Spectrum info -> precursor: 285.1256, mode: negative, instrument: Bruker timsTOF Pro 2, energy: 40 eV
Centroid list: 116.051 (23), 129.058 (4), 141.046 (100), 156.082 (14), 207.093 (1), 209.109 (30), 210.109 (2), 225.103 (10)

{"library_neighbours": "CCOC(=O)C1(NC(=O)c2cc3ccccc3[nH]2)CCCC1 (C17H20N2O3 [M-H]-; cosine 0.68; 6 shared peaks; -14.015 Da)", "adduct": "[M-H]-", "formula": "C16H18N2O3", "rdbe": "9", "smiles": "O(C)C(=O)C1(NC(=O)c2cccc3cc[nH]c23)CCCC1"}
